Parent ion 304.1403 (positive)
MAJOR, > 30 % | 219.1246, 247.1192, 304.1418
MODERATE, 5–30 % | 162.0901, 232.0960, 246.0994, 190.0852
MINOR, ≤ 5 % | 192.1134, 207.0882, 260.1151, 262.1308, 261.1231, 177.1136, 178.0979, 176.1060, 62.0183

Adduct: [M+H]+
Formula: C14H17N5O3
Precursor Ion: C14H18N5O3+
Fragments: 262.1308 C12H16N5O2+; 260.1151 C12H14N5O2+; 246.0994 C11H12N5O2+
Smiles: CC(=O)Cn1c(C)c(C)n2c3c(=O)n(C)c(=O)n(C)c3nc12
Instrument: Orbitrap ID-X
Collision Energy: NCE 45
